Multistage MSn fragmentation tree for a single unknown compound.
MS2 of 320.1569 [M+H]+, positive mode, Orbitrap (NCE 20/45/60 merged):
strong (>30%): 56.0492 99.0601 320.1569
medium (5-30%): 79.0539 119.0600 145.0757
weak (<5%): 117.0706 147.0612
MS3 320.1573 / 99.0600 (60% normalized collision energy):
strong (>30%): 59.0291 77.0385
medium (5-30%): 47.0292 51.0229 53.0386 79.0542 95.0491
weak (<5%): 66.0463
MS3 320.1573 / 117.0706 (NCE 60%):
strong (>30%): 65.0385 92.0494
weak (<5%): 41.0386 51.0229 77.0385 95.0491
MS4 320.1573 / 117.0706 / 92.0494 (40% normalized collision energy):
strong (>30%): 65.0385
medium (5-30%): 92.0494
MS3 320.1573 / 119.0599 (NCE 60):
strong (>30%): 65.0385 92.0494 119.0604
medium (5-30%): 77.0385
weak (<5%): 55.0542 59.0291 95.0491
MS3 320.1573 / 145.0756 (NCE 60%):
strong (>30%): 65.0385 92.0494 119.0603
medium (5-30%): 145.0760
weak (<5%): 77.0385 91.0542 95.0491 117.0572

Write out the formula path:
C17H20F2N3O+, minus C11H12FN3O gives C6H8F+
C17H20F2N3O+, minus C10H13F2NO gives C7H7N2+
C17H20F2N3O+, minus C8H11F2NO gives C9H9N2+
Question: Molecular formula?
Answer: C17H19F2N3O
Question: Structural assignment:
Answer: C1CC(C(=O)N2CC(n3cnc4ccccc43)C2)CCC1(F)F
